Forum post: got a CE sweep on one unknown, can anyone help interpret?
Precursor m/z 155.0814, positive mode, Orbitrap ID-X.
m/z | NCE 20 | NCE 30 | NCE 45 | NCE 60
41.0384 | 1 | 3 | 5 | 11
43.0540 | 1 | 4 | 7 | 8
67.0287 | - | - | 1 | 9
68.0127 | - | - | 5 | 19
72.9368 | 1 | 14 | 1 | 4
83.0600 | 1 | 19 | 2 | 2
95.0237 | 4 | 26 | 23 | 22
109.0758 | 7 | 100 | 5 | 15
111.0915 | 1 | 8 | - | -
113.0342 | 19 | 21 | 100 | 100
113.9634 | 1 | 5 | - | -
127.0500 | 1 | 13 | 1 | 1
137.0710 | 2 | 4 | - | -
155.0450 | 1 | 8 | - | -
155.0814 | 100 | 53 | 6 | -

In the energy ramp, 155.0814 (C7H11N2O2+) starts as the base peak and 113.0342 (C4H5N2O2+) ends as it.
1. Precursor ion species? [M+H]+
2. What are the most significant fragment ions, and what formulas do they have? 127.0500 C5H7N2O2+; 113.0342 C4H5N2O2+; 109.0758 C6H9N2+; 95.0237 C4H3N2O+; 83.0600 C4H7N2+; 41.0384 C3H5+
3. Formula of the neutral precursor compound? C7H10N2O2
4. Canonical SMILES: CC(C)n1cnc(C(=O)O)c1
5. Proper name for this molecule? 1-isopropyl-1H-imidazole-4-carboxylic acid
